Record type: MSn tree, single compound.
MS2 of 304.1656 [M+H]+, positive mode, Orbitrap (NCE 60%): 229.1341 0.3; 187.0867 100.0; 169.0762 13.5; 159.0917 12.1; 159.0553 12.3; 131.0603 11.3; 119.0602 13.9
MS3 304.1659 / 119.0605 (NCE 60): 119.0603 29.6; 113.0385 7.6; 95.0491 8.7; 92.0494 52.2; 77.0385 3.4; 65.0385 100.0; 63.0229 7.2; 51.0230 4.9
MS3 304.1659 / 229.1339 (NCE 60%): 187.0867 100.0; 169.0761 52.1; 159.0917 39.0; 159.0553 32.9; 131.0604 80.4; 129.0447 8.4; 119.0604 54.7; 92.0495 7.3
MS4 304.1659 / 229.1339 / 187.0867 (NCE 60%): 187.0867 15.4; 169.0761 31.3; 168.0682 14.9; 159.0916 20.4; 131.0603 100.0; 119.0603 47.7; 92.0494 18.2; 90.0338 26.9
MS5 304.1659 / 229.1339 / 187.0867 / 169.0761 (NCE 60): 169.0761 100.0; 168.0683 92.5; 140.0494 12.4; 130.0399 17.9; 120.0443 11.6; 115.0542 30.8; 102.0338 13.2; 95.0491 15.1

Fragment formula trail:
C16H22N3O3+, minus C9H15NO3 gives C7H7N2+
C16H22N3O3+, minus C2H5NO2 gives C14H17N2O+, minus C3H6 gives C11H11N2O+, minus H2O gives C11H9N2+
formula	C16H21N3O3
smiles	CCCn1c(=O)c(CCCOC(=O)NC)nc2ccccc21
name	Bamaquimast
